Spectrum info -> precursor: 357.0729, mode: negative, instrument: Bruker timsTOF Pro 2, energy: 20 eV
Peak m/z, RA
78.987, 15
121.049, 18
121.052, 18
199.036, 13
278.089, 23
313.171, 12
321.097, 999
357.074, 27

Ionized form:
[M-H]-
Identify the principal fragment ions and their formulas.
321.097 C15H12F3N4O-
Empirical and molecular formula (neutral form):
C15H14ClF3N4O
Determine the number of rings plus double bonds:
9
Anyone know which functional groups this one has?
amide, benzene ring, pyrazole, trifluoromethyl, aryl chloride
What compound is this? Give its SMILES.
Cn1ncc(C(=O)NC2(c3cc(C(F)(F)F)ccc3Cl)CC2)c1N
